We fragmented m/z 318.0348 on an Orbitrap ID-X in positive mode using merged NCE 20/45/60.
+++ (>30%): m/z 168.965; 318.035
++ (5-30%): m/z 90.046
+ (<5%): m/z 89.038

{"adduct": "[M+H]+", "formula": "C13H12BrN5", "rdbe": "10", "groups": "benzene ring; aryl bromide", "smiles": "Cc1nnc2c(NCc3cccc(Br)c3)nccn12", "name": "N-[(3-bromophenyl)methyl]-3-methyl-[1,2,4]triazolo[4,3-a]pyrazin-8-amine"}
